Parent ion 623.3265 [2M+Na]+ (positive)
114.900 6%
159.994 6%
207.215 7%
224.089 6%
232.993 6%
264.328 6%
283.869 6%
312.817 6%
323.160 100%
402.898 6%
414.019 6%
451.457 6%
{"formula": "C15H20N6O", "name": "6-{1-[2-(methoxymethyl)-6-methylpyrimidin-4-yl]pyrrolidin-2-yl}pyridazin-3-amine", "smiles": "COCc1nc(C)cc(N2CCCC2c2ccc(N)nn2)n1", "instrument": "Bruker timsTOF Pro 2", "collision_energy": "40 eV", "ccs": "233.9"}
